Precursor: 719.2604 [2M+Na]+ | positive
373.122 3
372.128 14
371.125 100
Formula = C17H21ClN4O2
Precursor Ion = C34H42Cl2N8NaO4+
Instrument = Bruker timsTOF Pro 2
Collision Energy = 40 eV
Ccs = 255.2
